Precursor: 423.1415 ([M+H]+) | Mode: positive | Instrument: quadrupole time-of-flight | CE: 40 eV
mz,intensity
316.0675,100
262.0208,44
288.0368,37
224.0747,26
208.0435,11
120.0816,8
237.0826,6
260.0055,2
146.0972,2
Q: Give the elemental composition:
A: C20H26N2O4S2
Q: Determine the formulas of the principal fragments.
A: 316.0675 C13H18NO4S2+; 288.0368 C11H14NO4S2+; 262.0208 C9H12NO4S2+; 224.0747 C11H14NO2S+; 208.0435 C10H10NO2S+
Q: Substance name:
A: N-{[1-(2,4-dimethanesulfonylphenyl)pyrrolidin-2-yl]methyl}-N-methylaniline
Q: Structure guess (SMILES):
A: CN(CC1CCCN1c1ccc(S(C)(=O)=O)cc1S(C)(=O)=O)c1ccccc1
